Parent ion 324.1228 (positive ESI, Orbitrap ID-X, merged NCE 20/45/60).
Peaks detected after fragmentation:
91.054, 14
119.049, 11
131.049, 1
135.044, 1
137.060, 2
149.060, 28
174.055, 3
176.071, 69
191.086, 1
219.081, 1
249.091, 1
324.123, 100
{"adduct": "[M+H]+", "formula": "C19H17NO4", "smiles": "C1c2ccc3c(c2CN2CCc4cc5c(cc4C12)OCO5)OCO3", "name": "(S)-Stylopine"}
